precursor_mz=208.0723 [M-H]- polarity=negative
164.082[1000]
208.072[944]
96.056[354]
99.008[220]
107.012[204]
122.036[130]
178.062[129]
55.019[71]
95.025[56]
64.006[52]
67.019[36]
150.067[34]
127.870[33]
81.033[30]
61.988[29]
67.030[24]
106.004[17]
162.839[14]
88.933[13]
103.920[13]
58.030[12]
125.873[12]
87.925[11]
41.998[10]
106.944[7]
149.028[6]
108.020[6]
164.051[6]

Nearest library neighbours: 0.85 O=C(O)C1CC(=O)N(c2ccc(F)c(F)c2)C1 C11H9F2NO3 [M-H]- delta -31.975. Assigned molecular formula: C9H11N3O3. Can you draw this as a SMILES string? Cn1cc(N2CC(C(=O)O)CC2=O)cn1. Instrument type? Orbitrap ID-X, MSn scans merged into one pseudo-MS2. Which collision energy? NCE 20/30/40/60 merged.
